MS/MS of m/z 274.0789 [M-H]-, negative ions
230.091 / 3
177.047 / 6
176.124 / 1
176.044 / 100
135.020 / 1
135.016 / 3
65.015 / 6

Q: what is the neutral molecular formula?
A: C11H12F3N3O2
Q: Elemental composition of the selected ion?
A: C11H11F3N3O2-
Q: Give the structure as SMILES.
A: Cc1nc(NCC2(C(=O)O)CC2)cc(C(F)(F)F)n1
Q: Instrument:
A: Bruker timsTOF Pro 2
Q: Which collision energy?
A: 40 eV
Q: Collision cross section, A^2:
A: 162.8
